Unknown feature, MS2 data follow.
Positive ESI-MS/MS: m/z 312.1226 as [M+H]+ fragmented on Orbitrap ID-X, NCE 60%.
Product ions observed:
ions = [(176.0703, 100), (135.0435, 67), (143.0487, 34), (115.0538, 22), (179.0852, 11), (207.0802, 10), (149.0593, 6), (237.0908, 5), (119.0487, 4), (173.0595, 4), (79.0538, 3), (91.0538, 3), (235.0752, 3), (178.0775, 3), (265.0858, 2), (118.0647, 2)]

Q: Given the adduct [M+H]+, what is the neutral mass? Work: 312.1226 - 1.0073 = 311.1153 Da.
Neutral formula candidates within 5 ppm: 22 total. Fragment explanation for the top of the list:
C13H18ClN5O2 +1.4 ppm, 95%
C18H17NO4 -1.4 ppm, 100%
C12H18N5O3P +1.9 ppm, 99%
C11H14FN7O3 +3.6 ppm, 99%
C11H17N7O2S -3.6 ppm, 96%
C18H17NO4 was retained as the molecular formula: -1.4 ppm, RDBE 11, best fragment agreement.
My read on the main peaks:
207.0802 C15H11O+, loss of C3H7NO3
179.0852 C14H11+, loss of C4H7NO4
176.0703 C10H10NO2+, loss of C8H8O2
149.0593 C9H9O2+, loss of C9H9NO2
143.0487 C10H7O+, loss of C8H11NO3
135.0435 C8H7O2+, loss of C10H11NO2; methylenedioxybenzyl or methoxybenzoyl
115.0538 C9H7+, loss of C9H11NO4
Pieces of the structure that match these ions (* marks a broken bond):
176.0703 *C1NCCc2cc3c(cc21)OCO3
135.0435 *Cc1ccc2c(c1)OCO2
So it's c12cc(CC3NCCc4cc5c(cc43)OCO5)ccc1OCO2, which fits C18H17NO4.
